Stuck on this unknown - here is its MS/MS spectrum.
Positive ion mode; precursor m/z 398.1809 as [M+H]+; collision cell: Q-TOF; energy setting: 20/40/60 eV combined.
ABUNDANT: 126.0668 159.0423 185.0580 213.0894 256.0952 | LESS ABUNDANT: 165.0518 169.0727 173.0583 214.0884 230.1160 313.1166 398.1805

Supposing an [M+H]+ ion, M works out to 398.1809 - 1.0073 = 397.1736 Da.
10 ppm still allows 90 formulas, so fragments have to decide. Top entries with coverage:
C15H23F4N5O3 -0.2 ppm, 100%
C14H24N9O3P -0.9 ppm, 100%
C15H24ClN9O2 -1.3 ppm, 100%
C18H22F3N5O2 +2.7 ppm, 100%
C20H23N5O4 -3.5 ppm, 100%
Peak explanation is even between C18H22F3N5O2 and C20H23N5O4. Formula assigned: C18H22F3N5O2 (+2.7 ppm, RDBE 9).
How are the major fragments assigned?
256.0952 C13H13F3NO+, loss of C5H10N4O
230.1160 C12H15F3N+, loss of C6H8N4O2
213.0894 C12H12F3+, loss of C6H11N5O2
185.0580 C10H8F3+, loss of C8H15N5O2
173.0583 C9H8F3+, loss of C9H15N5O2
169.0727 C6H9N4O2+, loss of C12H14F3N
159.0423 C8H6F3+, loss of C10H17N5O2
Annotation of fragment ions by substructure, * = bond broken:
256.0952 *C(=O)N1CCC(c2ccc(C(F)(F)F)cc2)CC1
230.1160 *N1CCC(c2ccc(C(F)(F)F)cc2)CC1
213.0894 *CCC(CC*)c1ccc(C(F)(F)F)cc1
169.0727 *C(=O)NCc1nc(N(C)C)no1
ID: CN(C)c1noc(CNC(=O)N2CCC(c3ccc(C(F)(F)F)cc3)CC2)n1  FORMULA: C18H22F3N5O2
